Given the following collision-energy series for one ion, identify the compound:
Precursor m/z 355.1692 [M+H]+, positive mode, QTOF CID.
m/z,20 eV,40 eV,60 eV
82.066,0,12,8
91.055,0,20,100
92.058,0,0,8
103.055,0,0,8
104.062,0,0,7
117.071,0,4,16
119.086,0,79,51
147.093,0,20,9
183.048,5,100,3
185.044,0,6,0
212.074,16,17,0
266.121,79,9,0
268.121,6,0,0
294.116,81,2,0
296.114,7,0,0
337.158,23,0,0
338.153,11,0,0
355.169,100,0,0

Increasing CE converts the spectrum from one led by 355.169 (C17H27N2O4S+) to one led by 91.055 (C7H7+).
Q: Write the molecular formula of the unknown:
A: C17H26N2O4S
Q: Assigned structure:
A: CC(C)c1ccc(S(=O)(=O)N2CCC(C(=O)NCCO)CC2)cc1
